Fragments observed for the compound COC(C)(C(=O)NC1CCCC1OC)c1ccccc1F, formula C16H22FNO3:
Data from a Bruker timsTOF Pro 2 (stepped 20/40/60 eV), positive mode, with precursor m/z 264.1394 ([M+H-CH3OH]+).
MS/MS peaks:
strong (>30%): 82.067 [C5H8N+] 101.039 [C8H5+] 103.054 [C8H7+] 121.045 [C8H6F+] 123.061 [C8H8F+] 166.067 [C9H9FNO+] 168.082 [C9H11FNO+] 232.114 [C14H15FNO+] 264.140 [C15H19FNO2+]
medium (5-30%): 97.065 [C6H9O+] 114.092 [C6H12NO+] 138.072 [C8H9FN+] 149.040 [C9H6FO+] 153.071 [C9H10FO+] 204.117 [C13H15FN+]
CCS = 155.2
